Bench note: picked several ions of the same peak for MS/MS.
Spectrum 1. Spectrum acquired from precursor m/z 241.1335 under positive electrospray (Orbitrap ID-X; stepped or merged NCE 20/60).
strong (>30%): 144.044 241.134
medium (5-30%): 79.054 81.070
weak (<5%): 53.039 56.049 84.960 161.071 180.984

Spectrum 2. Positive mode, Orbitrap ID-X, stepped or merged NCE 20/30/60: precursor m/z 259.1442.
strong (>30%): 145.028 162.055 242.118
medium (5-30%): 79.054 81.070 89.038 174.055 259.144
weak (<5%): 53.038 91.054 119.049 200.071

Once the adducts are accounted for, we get 258.1368 from 241.1335 as [M+H-H2O]+; 258.1369 from 259.1442 as [M+H]+.
{"formula": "C15H18N2O2", "fragments": "from the [M+H]+ precursor, 242.118 C15H16NO2+, 162.055 C9H8NO2+, 145.028 C9H5O2+, 89.038 C7H5+, 81.070 C6H9+", "smiles": "NCC1CCCC1NC(=O)c1cc2ccccc2o1"}
